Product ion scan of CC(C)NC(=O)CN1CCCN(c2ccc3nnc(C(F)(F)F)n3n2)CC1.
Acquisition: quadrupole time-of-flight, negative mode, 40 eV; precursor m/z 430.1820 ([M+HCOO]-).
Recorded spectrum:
strong (>30%): 187.024 202.034 299.125 384.176
medium (5-30%): 175.021
weak (<5%): 175.039 189.040 217.057
